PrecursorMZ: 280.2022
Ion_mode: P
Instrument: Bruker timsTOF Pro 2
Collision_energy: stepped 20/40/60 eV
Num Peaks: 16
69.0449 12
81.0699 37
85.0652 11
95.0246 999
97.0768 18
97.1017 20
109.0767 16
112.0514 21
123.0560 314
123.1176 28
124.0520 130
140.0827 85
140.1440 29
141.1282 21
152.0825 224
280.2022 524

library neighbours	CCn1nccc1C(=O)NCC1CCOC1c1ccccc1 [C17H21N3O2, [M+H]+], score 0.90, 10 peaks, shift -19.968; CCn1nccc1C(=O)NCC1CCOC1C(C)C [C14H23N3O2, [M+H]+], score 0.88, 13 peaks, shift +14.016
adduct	[M+H]+
formula	C15H25N3O2
groups	amide, pyrazole
smiles	c1cnn(CC)c1C(=O)NCC1CCOC1C(C)(C)C
name	N-{[(2S,3R)-2-tert-butyloxolan-3-yl]methyl}-1-ethyl-1H-pyrazole-5-carboxamide
